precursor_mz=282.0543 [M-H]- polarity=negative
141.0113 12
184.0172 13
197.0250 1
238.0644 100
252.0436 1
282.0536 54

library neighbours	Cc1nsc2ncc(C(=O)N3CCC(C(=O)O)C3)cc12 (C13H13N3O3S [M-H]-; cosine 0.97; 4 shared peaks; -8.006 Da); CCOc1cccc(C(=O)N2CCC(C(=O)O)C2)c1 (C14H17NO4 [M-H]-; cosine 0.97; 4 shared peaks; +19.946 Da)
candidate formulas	C13H14ClNO4 (+1.6 ppm), C11H10FN3O5 (+4.0 ppm), C11H11ClFN5O (-7.2 ppm), C12H11F2N3OS (+8.8 ppm); 37 CHNOPSFCl formulas within 10 ppm
formula	C13H14ClNO4
fragments	238.0644 C12H13ClNO2-; 184.0172 C8H7ClNO2-; 141.0113 C7H6ClO-
smiles	COc1cc(C(=O)N2CCC(C(=O)O)C2)ccc1Cl
name	1-(4-chloro-3-methoxybenzoyl)pyrrolidine-3-carboxylic acid
instrument	Bruker timsTOF Pro 2
collision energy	20 eV
ccs	163.7
